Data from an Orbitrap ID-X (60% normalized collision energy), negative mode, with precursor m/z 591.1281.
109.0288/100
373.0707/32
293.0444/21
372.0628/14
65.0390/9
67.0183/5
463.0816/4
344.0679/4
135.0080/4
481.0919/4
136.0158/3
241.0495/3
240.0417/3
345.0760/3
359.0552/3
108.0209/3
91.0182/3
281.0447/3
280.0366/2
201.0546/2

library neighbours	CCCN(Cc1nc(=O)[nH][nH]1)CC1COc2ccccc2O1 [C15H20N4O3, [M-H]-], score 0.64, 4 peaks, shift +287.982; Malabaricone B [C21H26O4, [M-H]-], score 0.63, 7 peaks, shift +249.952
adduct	[M-H]-
neutral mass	592.1369
candidate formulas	C20H39Cl2FO10S2 (+1.4 ppm), C22H36Cl2F5O4PS (-2.6 ppm), C34H24O10 (-2.7 ppm), C29H27F3O8S (-4.2 ppm); 462 CHNOPSFCl formulas within 5 ppm
formula	C34H24O10
fragments	463.0816 C28H15O7-, 373.0707 C22H13O6-, 372.0628 C22H12O6-, 344.0679 C21H12O5-, 293.0444 C17H9O5-, 109.0288 C6H5O2-, 67.0183 C4H3O-, 65.0390 C5H5-
groups	ketone, phenol, benzene ring, furan, epoxide
smiles	CC12CC(c3ccc(O)cc3O1)C13OC1(c1ccc(O)cc1O)Oc1cc(-c4cc5ccc(O)cc5o4)cc(O)c1C3C2=O
name	Mulberrofuran q
main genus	Morus
